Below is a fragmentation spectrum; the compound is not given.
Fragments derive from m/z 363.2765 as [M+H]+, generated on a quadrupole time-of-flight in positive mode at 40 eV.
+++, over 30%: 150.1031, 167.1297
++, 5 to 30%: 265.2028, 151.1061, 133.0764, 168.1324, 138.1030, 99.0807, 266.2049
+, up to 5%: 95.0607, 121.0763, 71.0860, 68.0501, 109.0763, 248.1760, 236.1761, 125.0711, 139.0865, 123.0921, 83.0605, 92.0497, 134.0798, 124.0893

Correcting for [M+H]+, the parent compound comes out at 363.2765 - 1.0073 = 362.2692 Da.
The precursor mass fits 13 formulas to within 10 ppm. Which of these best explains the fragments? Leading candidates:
C18H39N2O3P -1.7 ppm, 86%
C20H34N4O2 +2.9 ppm, 91%
C13H31FN10O +7.1 ppm, 55%
Best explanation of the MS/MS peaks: C20H34N4O2 (+2.9 ppm, RDBE 6).
Sub-formulas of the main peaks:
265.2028 C14H25N4O+, loss of C6H10O
167.1297 C8H15N4+, loss of C12H20O2
150.1031 C8H12N3+, loss of C12H23NO2
138.1030 C7H12N3+, loss of C13H23NO2
133.0764 C8H9N2+, loss of C12H26N2O2
Fragmentation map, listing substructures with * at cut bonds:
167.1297 *NC1CN(*)CC1c1cnn(C)c1
150.1031 *C1CN(*)CC1c1cnn(C)c1
The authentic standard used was rac-N-[(3R,4S)-1-(3,3-dimethylbutanoyl)-4-(1-methyl-1H-pyrazol-4-yl)pyrrolidin-3-yl]-3,3-dimethylbutanamide, C20H34N4O2, SMILES Cn1cc(C2CN(C(=O)CC(C)(C)C)CC2NC(=O)CC(C)(C)C)cn1.
